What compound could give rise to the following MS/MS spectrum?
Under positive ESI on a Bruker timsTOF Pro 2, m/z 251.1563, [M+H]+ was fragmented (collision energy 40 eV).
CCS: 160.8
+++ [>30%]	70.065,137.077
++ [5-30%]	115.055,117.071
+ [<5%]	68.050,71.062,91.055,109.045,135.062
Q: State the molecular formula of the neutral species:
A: C14H19FN2O
Q: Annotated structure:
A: Cc1cc(CCNC(=O)C2CCCN2)ccc1F
